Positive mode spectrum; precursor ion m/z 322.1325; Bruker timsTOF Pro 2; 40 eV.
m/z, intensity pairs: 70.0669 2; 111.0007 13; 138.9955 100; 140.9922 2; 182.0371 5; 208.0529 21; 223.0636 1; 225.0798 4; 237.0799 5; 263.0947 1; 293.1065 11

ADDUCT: [M+H]+
FORMULA: C16H20ClN3O2
GROUPS: amide, secondary amine, benzene ring, piperazine, aryl chloride
NAME: 1-(3-chlorobenzoyl)-4-(3-methylazetidine-3-carbonyl)piperazine
SMILES: c1ccc(C(=O)N2CCN(C(=O)C3(C)CNC3)CC2)cc1Cl
